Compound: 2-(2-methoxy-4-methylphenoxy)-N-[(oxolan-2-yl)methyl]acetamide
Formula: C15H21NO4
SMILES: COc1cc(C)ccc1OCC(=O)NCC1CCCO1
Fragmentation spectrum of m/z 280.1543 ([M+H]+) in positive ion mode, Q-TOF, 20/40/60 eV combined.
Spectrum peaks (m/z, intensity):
Strong: 135.0449 [C8H7O2+], 136.0529 [C8H8O2+], 151.0760 [C9H11O2+], 280.1555 [C15H22NO4+]
Medium: 85.0661 [C5H9O+], 91.0556 [C7H7+], 102.0923 [C5H12NO+], 121.0658 [C8H9O+], 123.0451 [C7H7O2+], 138.0684 [C8H10O2+], 196.0975 [C10H14NO3+], 262.1449 [C15H20NO3+]
